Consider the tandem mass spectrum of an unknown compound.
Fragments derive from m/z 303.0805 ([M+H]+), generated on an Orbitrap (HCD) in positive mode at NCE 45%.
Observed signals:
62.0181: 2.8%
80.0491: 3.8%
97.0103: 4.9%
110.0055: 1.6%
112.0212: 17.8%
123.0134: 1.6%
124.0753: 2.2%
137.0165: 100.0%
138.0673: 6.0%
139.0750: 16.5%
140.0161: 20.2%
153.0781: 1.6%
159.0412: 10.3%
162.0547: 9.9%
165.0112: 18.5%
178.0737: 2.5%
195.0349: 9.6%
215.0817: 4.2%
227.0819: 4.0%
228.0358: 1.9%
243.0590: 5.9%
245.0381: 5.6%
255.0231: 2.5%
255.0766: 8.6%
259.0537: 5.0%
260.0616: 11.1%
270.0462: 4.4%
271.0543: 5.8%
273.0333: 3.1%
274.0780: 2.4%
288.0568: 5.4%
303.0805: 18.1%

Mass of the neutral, [M+H]+ basis: 303.0805 - 1.0073 = 302.0732 Da
Q: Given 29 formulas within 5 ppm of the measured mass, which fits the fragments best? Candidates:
C8H14N8OS2 +0.1 ppm, 83%
C7H16ClFN6O2S +1.4 ppm, 89%
C12H15FN2O4S -1.4 ppm, 89%
C15H14N2O3S +2.4 ppm, 97%
Formula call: C15H14N2O3S | +2.4 ppm | RDBE 10
Formulas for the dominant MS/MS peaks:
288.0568 C14H12N2O3S+, loss of a methyl radical (CH3)
271.0543 C14H11N2O2S+, loss of methanol (CH4O)
260.0616 C13H12N2O2S+, loss of C2H3O
245.0381 C12H9N2O2S+, loss of C3H6O
243.0590 C13H11N2OS+, loss of C2H4O2
165.0112 C7H5N2OS+, loss of C8H10O2
139.0750 C8H11O2+, loss of C7H4N2OS
138.0673 C8H10O2+, loss of C7H5N2OS
137.0165 C6H5N2S+, loss of C9H10O3
Substructure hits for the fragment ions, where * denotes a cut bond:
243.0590 *c1ccc(Nc2nc(-c3ccoc3)cs2)c(*)c1
165.0112 *Nc1nc(-c2ccoc2)cs1
139.0750 *c1ccc(OC)cc1OC
138.0673 *c1ccc(OC)cc1OC
Final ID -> COc1ccc(Nc2nc(-c3ccoc3)cs2)c(OC)c1 | C15H14N2O3S
